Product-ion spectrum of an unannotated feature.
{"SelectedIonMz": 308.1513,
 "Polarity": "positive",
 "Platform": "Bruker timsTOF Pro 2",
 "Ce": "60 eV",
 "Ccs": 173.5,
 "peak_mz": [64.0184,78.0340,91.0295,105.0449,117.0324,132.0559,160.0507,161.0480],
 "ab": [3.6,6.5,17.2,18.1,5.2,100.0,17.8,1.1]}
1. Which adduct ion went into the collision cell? [M+H]+
2. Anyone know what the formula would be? C17H17N5O
3. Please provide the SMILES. Cn1cnc2cc(C(=O)N(Cc3ccccn3)C3CC3)cnc21
